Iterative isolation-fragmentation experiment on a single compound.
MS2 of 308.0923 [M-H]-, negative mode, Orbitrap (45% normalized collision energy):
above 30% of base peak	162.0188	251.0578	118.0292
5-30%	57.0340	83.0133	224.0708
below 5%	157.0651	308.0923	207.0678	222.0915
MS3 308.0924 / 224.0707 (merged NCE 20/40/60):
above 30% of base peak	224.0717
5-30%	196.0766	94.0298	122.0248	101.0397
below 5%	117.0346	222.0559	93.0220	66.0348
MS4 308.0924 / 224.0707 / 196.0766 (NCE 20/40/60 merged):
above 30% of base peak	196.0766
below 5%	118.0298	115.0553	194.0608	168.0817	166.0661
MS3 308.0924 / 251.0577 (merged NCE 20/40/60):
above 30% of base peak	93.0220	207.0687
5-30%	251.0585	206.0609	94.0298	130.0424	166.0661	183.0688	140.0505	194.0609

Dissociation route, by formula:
C18H14NO4-, minus C4H4O2 gives C14H10NO2-, minus CO gives C13H10NO-
C18H14NO4-, minus C3H5O gives C15H9NO3-
Which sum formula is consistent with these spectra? C18H15NO4. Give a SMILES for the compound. CC(=O)CC(c1ccccc1)c1c(O)c2ncccc2oc1=O.
